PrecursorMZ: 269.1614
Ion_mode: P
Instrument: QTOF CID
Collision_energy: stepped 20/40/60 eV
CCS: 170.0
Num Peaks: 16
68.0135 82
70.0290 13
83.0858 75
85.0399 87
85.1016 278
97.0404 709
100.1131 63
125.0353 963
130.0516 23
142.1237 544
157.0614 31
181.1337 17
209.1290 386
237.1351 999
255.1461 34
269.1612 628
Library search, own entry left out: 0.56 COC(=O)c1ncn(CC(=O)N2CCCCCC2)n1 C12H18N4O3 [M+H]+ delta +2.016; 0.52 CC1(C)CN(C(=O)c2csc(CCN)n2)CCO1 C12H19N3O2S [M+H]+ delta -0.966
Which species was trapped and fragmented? [M+H]+
Which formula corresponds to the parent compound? C12H20N4O3
Q: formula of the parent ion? C12H21N4O3+
Fragment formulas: 255.1461 C11H19N4O3+, 237.1351 C11H17N4O2+, 142.1237 C8H16NO+, 125.0353 C5H5N2O2+, 100.1131 C6H14N+, 85.1016 C6H13+, 83.0858 C6H11+, 68.0135 C3H2NO+
Neutral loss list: CH4O (methanol) to 237.1351
Give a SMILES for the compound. COC(=O)c1cn(CC(=O)NC(C)C(C)(C)C)nn1
